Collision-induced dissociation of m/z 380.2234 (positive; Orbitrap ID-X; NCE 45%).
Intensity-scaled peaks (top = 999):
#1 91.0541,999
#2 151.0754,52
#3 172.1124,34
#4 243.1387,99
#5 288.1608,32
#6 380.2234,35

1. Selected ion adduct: [M+H]+
2. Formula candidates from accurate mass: C18H31F2NO5 (-2.4 ppm), C14H27F6N5 (-2.5 ppm), C24H29NO3 (+3.6 ppm); 20 CHNOPSFCl formulas within 5 ppm
3. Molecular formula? C24H29NO3
4. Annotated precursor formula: C24H30NO3+
5. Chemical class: Organoheterocyclic compounds > Piperidines > Benzylpiperidines
6. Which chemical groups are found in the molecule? ketone, methoxy, tertiary amine, benzene ring, piperidine
7. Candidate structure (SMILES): C1CC(CC2Cc3cc(OC)c(OC)cc3C2=O)CCN1Cc1ccccc1
8. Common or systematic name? donepezil
